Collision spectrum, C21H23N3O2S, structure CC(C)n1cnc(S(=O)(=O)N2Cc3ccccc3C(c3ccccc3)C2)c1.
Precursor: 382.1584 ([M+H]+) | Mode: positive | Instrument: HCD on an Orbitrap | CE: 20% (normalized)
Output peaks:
+++ (> 30 %):
382.158 [C21H24N3O2S+]
++ (5–30 %):
145.101,190.064 [C6H12N3O2S+],193.101,199.017
+ (≤ 5 %):
130.065 [C9H8N+],208.111
